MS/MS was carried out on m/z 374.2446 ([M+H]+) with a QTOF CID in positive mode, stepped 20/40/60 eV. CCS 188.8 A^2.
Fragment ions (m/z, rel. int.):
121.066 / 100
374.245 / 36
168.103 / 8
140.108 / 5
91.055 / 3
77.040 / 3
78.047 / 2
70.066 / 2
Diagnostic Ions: 121.066 = methoxybenzyl; 91.055 = benzyl/tropylium; 77.040 = phenyl
Formula: C21H31N3O3
Smiles: COc1ccc(CN2CCN(C(=O)C3CCCN3C(=O)C(C)C)CC2)cc1
